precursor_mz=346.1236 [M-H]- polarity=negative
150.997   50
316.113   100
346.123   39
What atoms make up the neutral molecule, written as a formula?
C17H21N3O3S
Structure, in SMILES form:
O=C(Nc1nc2c(s1)COCC2)N1CCCCCC1c1ccco1
Which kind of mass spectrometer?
Bruker timsTOF Pro 2
Collision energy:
20 eV
CCS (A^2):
189.9
